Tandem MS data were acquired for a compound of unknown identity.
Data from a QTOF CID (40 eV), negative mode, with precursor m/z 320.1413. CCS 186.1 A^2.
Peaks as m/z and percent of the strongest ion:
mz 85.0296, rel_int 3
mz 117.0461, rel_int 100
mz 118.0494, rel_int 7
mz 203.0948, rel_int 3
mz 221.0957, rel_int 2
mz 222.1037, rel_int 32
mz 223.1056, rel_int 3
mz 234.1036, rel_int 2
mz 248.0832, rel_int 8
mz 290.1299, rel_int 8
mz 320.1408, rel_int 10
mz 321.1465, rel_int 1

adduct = [M-H]-
neutral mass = 321.1477
precursor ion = C19H18N3O2-
formula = C19H19N3O2
rdbe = 12
smiles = O=C(Nc1cccc(Cn2cnc3ccccc32)c1)C1CCOC1
